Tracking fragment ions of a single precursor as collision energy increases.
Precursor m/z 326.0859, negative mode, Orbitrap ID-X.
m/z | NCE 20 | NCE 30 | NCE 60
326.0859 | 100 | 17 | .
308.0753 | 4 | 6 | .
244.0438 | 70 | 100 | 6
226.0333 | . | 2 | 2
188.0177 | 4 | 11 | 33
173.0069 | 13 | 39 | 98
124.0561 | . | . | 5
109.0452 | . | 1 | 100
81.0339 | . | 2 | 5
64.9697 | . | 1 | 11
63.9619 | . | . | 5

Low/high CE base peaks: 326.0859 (C15H17FNO4S-) / 109.0452 (C7H6F-).
1. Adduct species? [M-H]-
2. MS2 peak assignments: 244.0438 C13H10NO2S-, 188.0177 C10H6NOS-, 109.0452 C7H6F-, 64.9697 HO2S-
3. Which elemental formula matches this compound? C15H18FNO4S
4. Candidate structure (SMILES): Cc1cc(F)ccc1S(=O)(=O)NCC(C)(O)Cc1ccco1
